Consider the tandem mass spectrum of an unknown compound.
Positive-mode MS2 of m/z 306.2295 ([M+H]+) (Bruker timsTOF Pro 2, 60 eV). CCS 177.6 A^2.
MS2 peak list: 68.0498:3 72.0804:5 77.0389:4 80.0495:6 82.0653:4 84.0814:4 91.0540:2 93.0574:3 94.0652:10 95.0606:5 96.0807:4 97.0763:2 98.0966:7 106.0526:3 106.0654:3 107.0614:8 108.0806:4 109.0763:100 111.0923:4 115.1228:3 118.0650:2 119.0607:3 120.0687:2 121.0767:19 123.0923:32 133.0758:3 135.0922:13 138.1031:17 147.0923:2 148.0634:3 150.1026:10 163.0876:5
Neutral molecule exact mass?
305.2216
Precursor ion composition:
C16H28N5O+
Exercise: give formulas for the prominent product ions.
138.1031 C7H12N3+; 135.0922 C8H11N2+; 123.0923 C7H11N2+; 121.0767 C7H9N2+; 109.0763 C6H9N2+
Write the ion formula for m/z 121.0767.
C7H9N2+
Interpret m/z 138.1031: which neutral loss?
C9H16N2O
Give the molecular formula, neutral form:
C16H27N5O
How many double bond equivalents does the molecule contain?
6
Structural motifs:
amide; secondary amine; piperazine; pyrrolidine; pyrazole
Give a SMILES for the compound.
n1(C)ncc(C2CNCC2C(=O)N2CCNC(C)(C)C2)c1C
